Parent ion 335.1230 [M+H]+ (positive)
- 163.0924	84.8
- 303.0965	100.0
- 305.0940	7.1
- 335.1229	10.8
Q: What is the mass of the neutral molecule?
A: 334.1151
Q: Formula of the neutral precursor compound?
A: C17H19FN2O2S
Q: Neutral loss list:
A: CH4O (methanol) to 303.0965
Q: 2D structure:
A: COCc1csc(NC(=O)C2(c3ccc(F)cc3)CCCC2)n1
Q: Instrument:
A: Bruker timsTOF Pro 2
Q: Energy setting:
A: 20 eV
Q: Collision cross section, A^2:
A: 178.2
